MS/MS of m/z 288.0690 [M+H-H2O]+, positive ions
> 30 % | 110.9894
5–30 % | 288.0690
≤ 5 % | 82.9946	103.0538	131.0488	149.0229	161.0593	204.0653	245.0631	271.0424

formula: C15H15NO4S
fragments: 149.0229 C8H5O3+; 110.9894 C5H3OS+
smiles: CC(O)(CNC(=O)c1cccs1)c1ccc2c(c1)OCO2
instrument: Orbitrap ID-X
collision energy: NCE 20/30/60 merged
